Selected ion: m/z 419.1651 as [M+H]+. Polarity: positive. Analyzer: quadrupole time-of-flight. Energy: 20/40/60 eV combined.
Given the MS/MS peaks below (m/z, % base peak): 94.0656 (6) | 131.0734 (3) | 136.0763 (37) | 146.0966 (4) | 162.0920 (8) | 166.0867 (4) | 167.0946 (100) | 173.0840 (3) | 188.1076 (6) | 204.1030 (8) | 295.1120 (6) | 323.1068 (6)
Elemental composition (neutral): C21H26N2O5S
Key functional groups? amide; sulfonamide; benzene ring; morpholine; furan
In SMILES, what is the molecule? CC(=O)N1CCc2ccc(S(=O)(=O)N3CCOCC3c3ccc(C)o3)cc2CC1
